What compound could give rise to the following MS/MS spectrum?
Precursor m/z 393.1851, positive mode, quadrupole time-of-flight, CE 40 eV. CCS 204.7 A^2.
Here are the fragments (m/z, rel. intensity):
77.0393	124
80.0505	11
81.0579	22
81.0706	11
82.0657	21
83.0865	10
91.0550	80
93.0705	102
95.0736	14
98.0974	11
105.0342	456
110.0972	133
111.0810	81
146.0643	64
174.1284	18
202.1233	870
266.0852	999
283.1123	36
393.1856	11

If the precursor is [M+H]+, then M = 393.1851 - 1.0073 = 392.1778 Da.
Only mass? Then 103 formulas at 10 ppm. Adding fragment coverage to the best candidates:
C20H26ClFN4O -0.2 ppm, 98%
C10H24ClF3N10O +0.8 ppm, 75%
C11H30FN6O4PS +1.9 ppm, 75%
C20H28N2O4S +2.2 ppm, 100%
C18H30F2N2OS2 +2.7 ppm, 72%
Tied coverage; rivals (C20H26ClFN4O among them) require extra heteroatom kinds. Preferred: C20H28N2O4S, +2.2 ppm, RDBE 8.
Annotated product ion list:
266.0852 C13H16NO3S+, loss of C7H13NO
202.1233 C13H16NO+, loss of C7H13NO3S
146.0643 C6H12NOS+, loss of C14H17NO3
111.0810 C7H11O+, loss of C13H18N2O3S
110.0972 C7H12N+, loss of C13H17NO4S
105.0342 C7H5O+, loss of C13H24N2O3S; benzoyl
93.0705 C7H9+, loss of C13H20N2O4S
91.0550 C7H7+, loss of C13H22N2O4S
77.0393 C6H5+, loss of C14H24N2O4S; phenyl
For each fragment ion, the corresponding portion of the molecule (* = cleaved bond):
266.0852 *C(=O)c1ccc(S(=O)(=O)N2CCCCCC2)cc1
111.0810 *C1CCOC1C1CC1
105.0342 *C(=O)c1ccc(*)cc1
77.0393 *c1ccc(*)cc1
Verdict: 4-(azepane-1-sulfonyl)-N-(2-cyclopropyloxolan-3-yl)benzamide, formula C20H28N2O4S, SMILES O=C(NC1CCOC1C1CC1)c1ccc(S(=O)(=O)N2CCCCCC2)cc1.
The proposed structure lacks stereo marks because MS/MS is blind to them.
